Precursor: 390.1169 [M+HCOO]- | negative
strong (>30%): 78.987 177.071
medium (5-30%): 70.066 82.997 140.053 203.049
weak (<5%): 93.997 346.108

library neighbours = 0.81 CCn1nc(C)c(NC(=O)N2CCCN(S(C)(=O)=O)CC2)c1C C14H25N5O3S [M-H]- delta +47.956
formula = C14H23N3O3S2
name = 1-(1-methanesulfonylpiperidin-4-yl)-3-[1-(thiophen-2-yl)propyl]urea
smiles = CCC(NC(=O)NC1CCN(S(C)(=O)=O)CC1)c1cccs1
instrument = Bruker timsTOF Pro 2
collision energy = 40 eV
ccs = 190.6
